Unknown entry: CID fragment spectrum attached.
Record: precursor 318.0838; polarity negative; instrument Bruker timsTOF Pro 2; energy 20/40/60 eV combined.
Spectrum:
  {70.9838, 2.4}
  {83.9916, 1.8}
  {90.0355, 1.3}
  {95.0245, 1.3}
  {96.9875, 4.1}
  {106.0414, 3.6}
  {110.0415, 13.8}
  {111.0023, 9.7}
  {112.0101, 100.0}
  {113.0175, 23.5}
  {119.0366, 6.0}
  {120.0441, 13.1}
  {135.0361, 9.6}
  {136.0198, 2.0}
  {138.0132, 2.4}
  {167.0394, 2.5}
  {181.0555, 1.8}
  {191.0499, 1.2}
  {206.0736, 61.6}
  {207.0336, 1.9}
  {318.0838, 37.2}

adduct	[M-H]-
formula	C14H14FN5OS
name	N-(3-fluorophenyl)-2-[methyl({6-methylimidazo[2,1-b][1,3,4]thiadiazol-2-yl})amino]acetamide
smiles	Cc1cn2nc(N(C)CC(=O)Nc3cccc(F)c3)sc2n1
